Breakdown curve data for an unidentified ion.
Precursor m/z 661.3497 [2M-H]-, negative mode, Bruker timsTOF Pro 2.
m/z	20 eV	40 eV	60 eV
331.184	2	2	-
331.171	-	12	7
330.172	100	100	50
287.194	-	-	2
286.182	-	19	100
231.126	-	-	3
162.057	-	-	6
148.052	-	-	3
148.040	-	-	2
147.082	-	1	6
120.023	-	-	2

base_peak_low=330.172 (C19H24NO4-); base_peak_high=286.182 (C18H24NO2-)
Q: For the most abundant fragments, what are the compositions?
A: 330.172 C19H24NO4-, 286.182 C18H24NO2-
Q: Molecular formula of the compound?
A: C19H25NO4
Q: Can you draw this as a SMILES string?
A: O=C(O)CC1CCCN(C(=O)c2ccc(OCC3CC3)cc2)CC1
Q: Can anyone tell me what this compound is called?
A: 2-{1-[4-(cyclopropylmethoxy)benzoyl]azepan-4-yl}acetic acid
